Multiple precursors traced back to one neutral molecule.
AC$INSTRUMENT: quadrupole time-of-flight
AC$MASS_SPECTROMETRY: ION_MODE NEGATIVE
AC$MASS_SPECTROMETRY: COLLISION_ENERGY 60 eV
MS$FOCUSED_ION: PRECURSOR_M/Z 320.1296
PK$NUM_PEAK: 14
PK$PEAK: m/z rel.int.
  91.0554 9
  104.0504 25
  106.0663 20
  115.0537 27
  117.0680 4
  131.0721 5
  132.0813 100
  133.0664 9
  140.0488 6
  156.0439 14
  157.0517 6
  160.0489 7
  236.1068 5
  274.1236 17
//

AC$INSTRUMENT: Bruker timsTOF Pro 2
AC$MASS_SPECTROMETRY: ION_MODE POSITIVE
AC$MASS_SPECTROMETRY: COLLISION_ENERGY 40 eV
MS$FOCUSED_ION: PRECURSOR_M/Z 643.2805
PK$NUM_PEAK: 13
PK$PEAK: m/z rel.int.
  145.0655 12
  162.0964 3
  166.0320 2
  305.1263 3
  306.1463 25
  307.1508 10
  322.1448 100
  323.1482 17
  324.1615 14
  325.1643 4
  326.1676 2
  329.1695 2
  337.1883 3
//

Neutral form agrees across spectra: 321.1369 from 320.1296 as [M-H]-; 321.1366 from 643.2805 as [2M+H]+.
Question: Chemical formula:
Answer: C20H19NO3
Question: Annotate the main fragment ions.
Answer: from the [M-H]- precursor, 274.1236 C19H16NO-; 132.0813 C9H10N-; 115.0537 C9H7-; 106.0663 C7H8N-; 104.0504 C7H6N-
Question: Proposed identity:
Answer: rac-(1R,2R)-2-[4-(2,3-dihydro-1H-indene-5-amido)phenyl]cyclopropane-1-carboxylic acid
Question: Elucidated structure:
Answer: C1C(C(=O)O)C1c1ccc(NC(=O)c2ccc3c(c2)CCC3)cc1
